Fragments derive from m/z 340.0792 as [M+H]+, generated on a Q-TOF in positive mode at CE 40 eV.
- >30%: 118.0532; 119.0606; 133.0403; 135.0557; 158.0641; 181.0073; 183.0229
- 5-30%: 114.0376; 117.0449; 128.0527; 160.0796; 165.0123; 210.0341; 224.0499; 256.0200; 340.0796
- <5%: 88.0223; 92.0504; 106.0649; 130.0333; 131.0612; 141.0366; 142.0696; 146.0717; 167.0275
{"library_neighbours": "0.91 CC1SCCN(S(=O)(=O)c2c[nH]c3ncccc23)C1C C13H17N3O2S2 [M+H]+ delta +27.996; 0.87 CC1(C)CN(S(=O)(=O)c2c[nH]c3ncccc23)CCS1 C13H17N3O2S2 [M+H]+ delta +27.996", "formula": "C14H17N3O3S2", "fragments": "181.0073 C7H5N2O2S+, 119.0606 C7H7N2+, 118.0532 C7H6N2+", "name": "3-{octahydropyrano[3,4-b][1,4]thiazine-1-sulfonyl}-1H-pyrrolo[2,3-b]pyridine", "smiles": "C12COCCC1N(S(=O)(=O)c1c[nH]c3ncccc13)CCS2"}
